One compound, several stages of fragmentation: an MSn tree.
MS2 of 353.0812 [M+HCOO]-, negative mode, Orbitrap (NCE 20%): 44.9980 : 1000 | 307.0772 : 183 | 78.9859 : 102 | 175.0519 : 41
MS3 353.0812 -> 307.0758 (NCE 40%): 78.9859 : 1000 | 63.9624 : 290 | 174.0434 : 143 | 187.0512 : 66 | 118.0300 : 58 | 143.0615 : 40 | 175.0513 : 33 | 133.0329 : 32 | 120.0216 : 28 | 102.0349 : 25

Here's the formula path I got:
C15H17N2O6S- -(CH2O2)-> C14H15N2O4S-
formula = C14H16N2O4S
smiles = CS(=O)(=O)C1CCN(C(=O)Cc2noc3ccccc23)C1
